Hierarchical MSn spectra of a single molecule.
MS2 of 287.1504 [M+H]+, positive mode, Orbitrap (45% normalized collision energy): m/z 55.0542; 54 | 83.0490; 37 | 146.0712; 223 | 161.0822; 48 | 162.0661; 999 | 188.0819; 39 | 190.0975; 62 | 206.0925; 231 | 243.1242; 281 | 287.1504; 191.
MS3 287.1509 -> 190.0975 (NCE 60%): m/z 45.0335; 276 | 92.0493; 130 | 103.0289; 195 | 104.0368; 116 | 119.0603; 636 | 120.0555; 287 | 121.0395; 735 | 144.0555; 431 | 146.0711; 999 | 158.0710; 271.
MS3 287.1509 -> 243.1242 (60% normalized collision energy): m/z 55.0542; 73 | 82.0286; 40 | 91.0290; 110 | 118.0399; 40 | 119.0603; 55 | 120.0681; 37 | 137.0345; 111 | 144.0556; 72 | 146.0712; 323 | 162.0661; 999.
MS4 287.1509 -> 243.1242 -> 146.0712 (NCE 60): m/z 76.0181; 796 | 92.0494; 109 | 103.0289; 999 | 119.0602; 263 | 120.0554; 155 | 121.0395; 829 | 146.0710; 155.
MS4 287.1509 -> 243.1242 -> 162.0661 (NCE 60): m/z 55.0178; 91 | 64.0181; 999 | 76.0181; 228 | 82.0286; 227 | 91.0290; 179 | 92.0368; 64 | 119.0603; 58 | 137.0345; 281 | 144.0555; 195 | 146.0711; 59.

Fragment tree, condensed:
C15H19N4O2+ -(C2H4O)-> C13H15N4O+ -(C5H7NO)-> C8H8N3+
1. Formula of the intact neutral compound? C15H18N4O2
2. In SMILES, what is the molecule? CC1(c2nc(-c3ccnc(N4CCOCC4)c3)no2)CC1
